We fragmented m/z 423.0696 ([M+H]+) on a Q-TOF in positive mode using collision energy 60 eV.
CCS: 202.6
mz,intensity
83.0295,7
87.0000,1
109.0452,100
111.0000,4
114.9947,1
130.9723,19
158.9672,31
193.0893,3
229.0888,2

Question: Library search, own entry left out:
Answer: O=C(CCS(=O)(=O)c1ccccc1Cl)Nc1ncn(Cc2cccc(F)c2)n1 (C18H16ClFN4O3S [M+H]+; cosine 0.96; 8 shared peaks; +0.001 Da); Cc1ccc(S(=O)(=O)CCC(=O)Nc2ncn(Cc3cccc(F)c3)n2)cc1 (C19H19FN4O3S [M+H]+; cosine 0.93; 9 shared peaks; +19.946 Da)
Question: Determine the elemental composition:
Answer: C18H16ClFN4O3S
Question: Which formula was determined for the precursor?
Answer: C18H17ClFN4O3S+
Question: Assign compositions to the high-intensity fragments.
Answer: 111.0000 C6H4Cl+; 109.0452 C7H6F+
Question: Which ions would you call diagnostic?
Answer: 109.0452 = fluorobenzyl
Question: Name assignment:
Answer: 3-(4-chlorobenzenesulfonyl)-N-{1-[(3-fluorophenyl)methyl]-1H-1,2,4-triazol-3-yl}propanamide
Question: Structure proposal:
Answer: O=C(CCS(=O)(=O)c1ccc(Cl)cc1)Nc1ncn(Cc2cccc(F)c2)n1
